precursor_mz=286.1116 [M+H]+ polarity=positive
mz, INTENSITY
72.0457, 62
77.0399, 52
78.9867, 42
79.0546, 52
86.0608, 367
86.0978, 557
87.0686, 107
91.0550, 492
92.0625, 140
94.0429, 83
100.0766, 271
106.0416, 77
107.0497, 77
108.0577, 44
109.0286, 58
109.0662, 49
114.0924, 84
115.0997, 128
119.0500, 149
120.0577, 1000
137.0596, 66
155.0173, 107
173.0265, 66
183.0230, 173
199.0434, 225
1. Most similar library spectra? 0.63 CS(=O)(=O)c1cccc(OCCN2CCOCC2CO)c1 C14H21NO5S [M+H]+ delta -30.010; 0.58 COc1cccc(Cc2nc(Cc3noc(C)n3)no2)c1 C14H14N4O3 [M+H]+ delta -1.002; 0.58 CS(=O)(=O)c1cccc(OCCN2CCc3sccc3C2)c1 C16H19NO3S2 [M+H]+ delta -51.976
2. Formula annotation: C13H19NO4S
3. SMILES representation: CCCNC(=O)C(C)Oc1ccc(S(C)(=O)=O)cc1
4. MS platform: Bruker timsTOF Pro 2
5. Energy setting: 40 eV
6. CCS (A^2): 175.0
